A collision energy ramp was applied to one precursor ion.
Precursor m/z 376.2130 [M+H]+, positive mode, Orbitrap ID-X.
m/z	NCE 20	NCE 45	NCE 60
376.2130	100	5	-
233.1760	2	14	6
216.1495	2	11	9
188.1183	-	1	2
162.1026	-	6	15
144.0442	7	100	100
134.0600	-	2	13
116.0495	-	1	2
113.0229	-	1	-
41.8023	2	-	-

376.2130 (C22H26N5O+) rules the low-energy spectrum, and 144.0442 (C9H6NO+) rules the high-energy one.
Q: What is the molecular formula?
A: C22H25N5O
Q: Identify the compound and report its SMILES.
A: O=C(NC1CCN(c2cc3c(nn2)CCCC3)CC1)c1cccc2[nH]ccc12
